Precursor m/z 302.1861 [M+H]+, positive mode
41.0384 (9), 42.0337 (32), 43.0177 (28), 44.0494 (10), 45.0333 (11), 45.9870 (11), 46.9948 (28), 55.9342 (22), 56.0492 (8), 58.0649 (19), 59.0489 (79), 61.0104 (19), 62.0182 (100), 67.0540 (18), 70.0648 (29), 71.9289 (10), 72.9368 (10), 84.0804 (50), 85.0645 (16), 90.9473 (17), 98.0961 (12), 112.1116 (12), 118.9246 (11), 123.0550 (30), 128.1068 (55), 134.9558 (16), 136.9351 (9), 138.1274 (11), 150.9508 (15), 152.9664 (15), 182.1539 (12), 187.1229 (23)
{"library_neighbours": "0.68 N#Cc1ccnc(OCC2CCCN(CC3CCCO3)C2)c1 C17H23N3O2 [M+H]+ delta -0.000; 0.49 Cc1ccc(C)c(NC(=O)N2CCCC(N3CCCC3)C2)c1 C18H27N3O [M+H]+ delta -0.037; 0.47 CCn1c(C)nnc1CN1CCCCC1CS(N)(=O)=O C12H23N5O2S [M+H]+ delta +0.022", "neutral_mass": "301.1790", "candidate_formulas": "C17H23N3O2 (-0.7 ppm), C14H27ClF3N (+1.4 ppm), C10H23N9S (-3.0 ppm), C12H23F4N3O (+3.6 ppm), C14H24FN3O3 (-4.5 ppm); 10 CHNOPSFCl formulas within 5 ppm", "formula": "C17H23N3O2", "precursor_ion": "C17H24N3O2+", "fragments": "84.0804 C5H10N+, 70.0648 C4H8N+, 59.0489 C3H7O+, 43.0177 C2H3O+, 42.0337 C2H4N+", "rdbe": "8", "smiles": "CCOCC(=O)N1CC(n2c(C(C)C)nc3ccccc32)C1", "instrument": "Orbitrap ID-X", "collision_energy": "NCE 60%"}
